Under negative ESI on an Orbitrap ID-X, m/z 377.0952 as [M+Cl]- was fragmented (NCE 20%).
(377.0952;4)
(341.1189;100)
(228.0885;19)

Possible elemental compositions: C16H18N6OS (-1.4 ppm), C17H24Cl2N2O (-2.3 ppm), C13H27O6PS (-2.3 ppm), C18H19ClN4O (+3.1 ppm); 37 CHNOPSFCl formulas within 5 ppm. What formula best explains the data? C16H18N6OS. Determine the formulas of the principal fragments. 341.1189 C16H17N6OS-, 228.0885 C11H10N5O-. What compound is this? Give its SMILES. Cc1nc(C)c(C(=O)NCCNc2cc(-n3cccc3)ncn2)s1.
